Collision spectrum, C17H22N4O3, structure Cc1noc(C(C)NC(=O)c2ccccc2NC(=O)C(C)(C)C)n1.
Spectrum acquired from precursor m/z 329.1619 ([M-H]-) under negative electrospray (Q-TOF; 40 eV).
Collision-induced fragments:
mass/charge:
85.041, 92.051, 100.077, 117.045, 126.091, 159.057, 176.109, 184.051, 187.051, 201.104, 212.047, 213.054, 218.120, 219.111, 245.130, 270.127
norm. int.:
0.193, 0.067, 0.236, 0.037, 0.069, 0.679, 0.796, 0.051, 0.084, 0.994, 0.163, 0.240, 0.062, 0.048, 0.373, 1.000
ion:
C3H5N2O-, C6H6N-, C5H10NO-, C7H5N2-, -, C9H7N2O-, C11H14NO-, C10H6N3O-, C10H7N2O2-, C12H13N2O-, C11H6N3O2-, -, C13H16NO2-, -, C14H17N2O2-, -
